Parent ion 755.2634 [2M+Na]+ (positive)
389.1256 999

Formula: C16H22N4O4S
Instrument: Bruker timsTOF Pro 2
Collision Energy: 60 eV
Ccs: 266.6
